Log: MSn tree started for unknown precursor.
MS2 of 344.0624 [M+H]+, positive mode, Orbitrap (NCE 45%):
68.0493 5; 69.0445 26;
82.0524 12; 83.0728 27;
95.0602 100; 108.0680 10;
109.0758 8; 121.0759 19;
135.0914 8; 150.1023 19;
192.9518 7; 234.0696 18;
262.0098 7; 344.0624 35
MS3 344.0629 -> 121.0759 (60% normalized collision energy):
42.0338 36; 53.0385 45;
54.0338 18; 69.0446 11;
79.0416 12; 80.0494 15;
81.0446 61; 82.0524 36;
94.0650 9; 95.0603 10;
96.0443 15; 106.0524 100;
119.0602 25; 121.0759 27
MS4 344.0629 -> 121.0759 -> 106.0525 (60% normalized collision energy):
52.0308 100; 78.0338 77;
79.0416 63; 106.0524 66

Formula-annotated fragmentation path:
C14H16ClFN3O2S+ -(C7H7ClFNO2S)-> C7H9N2+ -(CH3)-> C6H6N2+
Molecular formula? C14H15ClFN3O2S
Predicted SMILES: O=S(=O)(c1cc(Cl)ccc1F)N1CCCC(c2ncc[nH]2)C1
